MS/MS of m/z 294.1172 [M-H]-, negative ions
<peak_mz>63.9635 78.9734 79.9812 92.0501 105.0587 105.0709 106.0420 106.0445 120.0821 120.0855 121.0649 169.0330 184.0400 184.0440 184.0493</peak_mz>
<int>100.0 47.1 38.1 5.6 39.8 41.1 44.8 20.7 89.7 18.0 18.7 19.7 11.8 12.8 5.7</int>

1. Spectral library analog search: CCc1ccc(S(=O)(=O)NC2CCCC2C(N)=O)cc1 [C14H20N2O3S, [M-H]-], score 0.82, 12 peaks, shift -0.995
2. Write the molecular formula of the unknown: C15H21NO3S
3. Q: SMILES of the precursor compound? CCc1cccc(S(=O)(=O)NC2CC23CCOCC3)c1
4. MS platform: Bruker timsTOF Pro 2
5. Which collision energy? 60 eV
6. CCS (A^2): 172.0
